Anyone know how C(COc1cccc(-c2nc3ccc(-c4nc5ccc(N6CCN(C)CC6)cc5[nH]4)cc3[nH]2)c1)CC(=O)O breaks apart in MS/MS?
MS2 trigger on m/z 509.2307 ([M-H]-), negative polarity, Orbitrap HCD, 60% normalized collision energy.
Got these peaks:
# intense (30-100%)
423.1926
# moderate (5-30%)
339.1114; 352.1196; 364.1187
